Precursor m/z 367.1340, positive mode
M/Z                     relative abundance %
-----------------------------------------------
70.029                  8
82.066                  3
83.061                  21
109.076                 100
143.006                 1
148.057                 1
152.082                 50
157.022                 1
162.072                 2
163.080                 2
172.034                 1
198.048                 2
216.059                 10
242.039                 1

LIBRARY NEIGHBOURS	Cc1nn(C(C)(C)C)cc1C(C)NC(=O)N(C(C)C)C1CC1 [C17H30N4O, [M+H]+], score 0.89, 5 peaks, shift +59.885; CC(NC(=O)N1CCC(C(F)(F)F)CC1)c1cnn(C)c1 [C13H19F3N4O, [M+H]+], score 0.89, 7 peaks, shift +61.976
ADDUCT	[M+H]+
NEUTRAL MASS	366.1259
FORMULA	C17H20ClFN4O2
FRAGMENTS	216.059 C10H12ClFNO+; 152.082 C7H10N3O+; 109.076 C6H9N2+; 83.061 C4H7N2+; 70.029 C3H4NO+
NAME	2-(2-chloro-4-fluorophenyl)-N-[1-(1-methyl-1H-pyrazol-4-yl)ethyl]morpholine-4-carboxamide
SMILES	c1(C2CN(C(=O)NC(C)c3cnn(C)c3)CCO2)ccc(F)cc1Cl
INSTRUMENT	Bruker timsTOF Pro 2
COLLISION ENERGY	40 eV
CCS	190.2
